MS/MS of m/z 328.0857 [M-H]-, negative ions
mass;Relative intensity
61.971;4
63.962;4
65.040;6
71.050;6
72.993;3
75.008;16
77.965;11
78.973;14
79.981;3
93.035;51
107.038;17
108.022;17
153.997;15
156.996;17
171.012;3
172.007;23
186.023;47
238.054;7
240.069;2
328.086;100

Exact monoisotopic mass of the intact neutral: 329.0933
Candidate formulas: C14H19NO6S (-1.0 ppm), C10H16ClN9S (-2.5 ppm), C14H17ClFN3O3 (-3.9 ppm), C10H13ClFN9O (+4.3 ppm); 27 CHNOPSFCl formulas within 5 ppm
Determine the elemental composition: C14H19NO6S
What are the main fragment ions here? 186.023 C7H8NO3S-; 172.007 C6H6NO3S-; 93.035 C6H5O-
Identify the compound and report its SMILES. COc1ccccc1S(=O)(=O)N1CCC(OCC(=O)O)CC1
MS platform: Orbitrap ID-X, MSn scans merged into one pseudo-MS2
Which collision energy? stepped or merged NCE 20/40/45/60
